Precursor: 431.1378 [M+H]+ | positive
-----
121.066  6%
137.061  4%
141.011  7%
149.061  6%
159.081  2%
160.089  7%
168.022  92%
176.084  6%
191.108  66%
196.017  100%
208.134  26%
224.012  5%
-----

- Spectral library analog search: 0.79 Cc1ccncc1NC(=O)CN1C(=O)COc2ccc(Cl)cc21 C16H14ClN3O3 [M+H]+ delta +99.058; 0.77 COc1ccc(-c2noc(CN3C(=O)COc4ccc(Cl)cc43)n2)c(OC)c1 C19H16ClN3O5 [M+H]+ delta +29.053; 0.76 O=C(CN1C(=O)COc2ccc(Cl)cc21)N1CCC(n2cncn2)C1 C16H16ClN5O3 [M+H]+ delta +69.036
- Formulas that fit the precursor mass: C13H27F4N2O5PS (-2.1 ppm), C22H23ClN2O5 (+2.3 ppm), C18H24F5O4P (-6.3 ppm); 244 CHNOPSFCl formulas within 10 ppm
- Predicted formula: C22H23ClN2O5
- What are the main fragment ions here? 208.134 C12H18NO2+, 196.017 C9H7ClNO2+, 191.108 C12H15O2+, 168.022 C8H7ClNO+, 141.011 C7H6ClO+
- Ring/double-bond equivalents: 12
- Putative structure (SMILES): COc1ccc(OC)c(C2CCCN2C(=O)CN2C(=O)COc3ccc(Cl)cc32)c1
- Instrument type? Bruker timsTOF Pro 2
- Collision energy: 40 eV
- CCS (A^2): 192.0
